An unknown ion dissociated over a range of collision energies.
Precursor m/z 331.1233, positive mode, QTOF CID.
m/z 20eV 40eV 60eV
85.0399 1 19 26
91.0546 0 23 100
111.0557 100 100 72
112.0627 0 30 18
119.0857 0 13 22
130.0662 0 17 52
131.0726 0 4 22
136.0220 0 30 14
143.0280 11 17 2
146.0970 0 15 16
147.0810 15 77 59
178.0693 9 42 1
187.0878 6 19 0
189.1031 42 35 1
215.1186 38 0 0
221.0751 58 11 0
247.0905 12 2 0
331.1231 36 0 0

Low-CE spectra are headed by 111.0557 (C5H7N2O+); high-CE spectra are headed by 91.0546 (C7H7+).
adduct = [M+H]+
fragments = 247.0905 C13H15N2OS+, 221.0751 C11H13N2OS+, 189.1031 C11H13N2O+, 187.0878 C11H11N2O+, 143.0280 C5H7N2OS+, 119.0857 C9H11+, 111.0557 C5H7N2O+, 91.0546 C7H7+
formula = C16H18N4O2S
smiles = Cc1nnc(C(C)Sc2nnc(-c3ccc(C(C)C)cc3)o2)o1
